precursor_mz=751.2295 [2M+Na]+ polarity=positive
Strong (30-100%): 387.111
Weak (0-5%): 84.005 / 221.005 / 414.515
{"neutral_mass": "364.1205", "formula": "C16H20N4O4S", "name": "2-{1-[4-methyl-2-(1-methyl-1H-pyrazol-4-yl)-1,3-thiazol-5-yl]-N-(oxan-4-yl)formamido}acetic acid", "smiles": "Cc1nc(-c2cnn(C)c2)sc1C(=O)N(CC(=O)O)C1CCOCC1", "instrument": "Bruker timsTOF Pro 2", "collision_energy": "20 eV", "ccs": "268.8"}
